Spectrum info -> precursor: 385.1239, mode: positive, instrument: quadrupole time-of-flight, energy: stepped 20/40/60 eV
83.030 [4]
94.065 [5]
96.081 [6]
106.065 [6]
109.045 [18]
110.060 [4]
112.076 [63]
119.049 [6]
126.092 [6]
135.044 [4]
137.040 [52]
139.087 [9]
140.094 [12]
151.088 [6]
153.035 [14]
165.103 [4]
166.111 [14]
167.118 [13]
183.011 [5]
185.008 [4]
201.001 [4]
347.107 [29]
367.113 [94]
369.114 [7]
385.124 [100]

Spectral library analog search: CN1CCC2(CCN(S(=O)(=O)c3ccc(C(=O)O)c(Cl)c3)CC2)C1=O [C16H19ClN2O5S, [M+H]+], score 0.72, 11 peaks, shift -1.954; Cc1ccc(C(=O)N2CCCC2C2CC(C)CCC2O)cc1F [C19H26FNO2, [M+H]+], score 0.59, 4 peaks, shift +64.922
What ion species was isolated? [M+H]+
Mass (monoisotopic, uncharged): 384.1155
Possible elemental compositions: C10H18F6N6OS (-0.2 ppm), C19H23Cl2FN2O (-1.4 ppm), C17H21FN2O5S (+2.9 ppm), C14H19F3N2O7 (+5.7 ppm); 149 CHNOPSFCl formulas within 10 ppm
Candidate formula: C17H21FN2O5S
Top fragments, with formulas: 367.113 C17H20FN2O4S+, 166.111 C9H14N2O+, 137.040 C8H6FO+, 112.076 C6H10NO+, 109.045 C7H6F+
Annotated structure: Cc1cc(C(=O)O)c(F)c(S(=O)(=O)N2CCC3(CCN(C)C3=O)CC2)c1
